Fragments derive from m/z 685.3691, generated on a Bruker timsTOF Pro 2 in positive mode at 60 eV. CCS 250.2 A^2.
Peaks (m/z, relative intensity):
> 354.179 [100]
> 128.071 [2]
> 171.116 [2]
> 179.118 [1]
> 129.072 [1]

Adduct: [2M+Na]+
Formula: C18H25N3O3
Precursor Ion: C36H50N6NaO6+
Rdbe: 8
Smiles: COc1cc(CC(=O)N2CCCC2CN(C(C)=O)C2CC2)ccn1
